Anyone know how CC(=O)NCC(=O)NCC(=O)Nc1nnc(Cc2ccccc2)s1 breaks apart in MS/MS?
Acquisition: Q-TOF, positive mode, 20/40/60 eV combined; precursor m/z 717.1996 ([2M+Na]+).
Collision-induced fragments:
"m/z","Intensity"
"370.0947","1.00"
"179.0431","0.09"
"135.0549","0.03"
Collision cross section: 245.3
